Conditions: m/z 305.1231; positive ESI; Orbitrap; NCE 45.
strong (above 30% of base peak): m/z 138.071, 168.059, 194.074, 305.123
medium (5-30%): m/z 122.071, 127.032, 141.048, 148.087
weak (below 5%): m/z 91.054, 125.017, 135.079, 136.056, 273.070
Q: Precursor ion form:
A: [M+H]+
Q: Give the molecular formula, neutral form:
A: C15H17FN4S
Q: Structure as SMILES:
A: C1CN(c2ccccc2F)CCN1c1ccnc(SC)n1
